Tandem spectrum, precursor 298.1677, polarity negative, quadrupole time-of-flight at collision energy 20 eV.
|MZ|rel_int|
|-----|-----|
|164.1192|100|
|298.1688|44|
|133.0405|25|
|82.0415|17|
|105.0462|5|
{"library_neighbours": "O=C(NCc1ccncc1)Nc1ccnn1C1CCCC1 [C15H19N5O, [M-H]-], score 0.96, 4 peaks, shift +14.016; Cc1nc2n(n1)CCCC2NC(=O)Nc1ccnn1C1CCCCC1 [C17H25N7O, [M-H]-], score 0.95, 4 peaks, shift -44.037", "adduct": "[M-H]-", "formula": "C16H21N5O", "smiles": "O=C(NCc1ccncc1)Nc1ccnn1C1CCCCC1"}
